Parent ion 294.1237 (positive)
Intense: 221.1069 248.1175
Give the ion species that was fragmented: [M+H]+
Formula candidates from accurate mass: C17H15N3O2 (0.0 ppm), C9H19N5O4S (+2.2 ppm), C12H16ClN7 (+2.9 ppm), C12H15F4N3O (+4.4 ppm), C6H18ClF2N7O2 (-4.9 ppm); 15 CHNOPSFCl formulas within 5 ppm
Based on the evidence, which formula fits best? C17H15N3O2
Can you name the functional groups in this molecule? carboxylic acid; benzene ring; pyrimidine
What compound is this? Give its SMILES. O=C(O)C(Cc1ccccc1)Nc1ncnc2ccccc12
Instrument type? Orbitrap ID-X
Energy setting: NCE 45
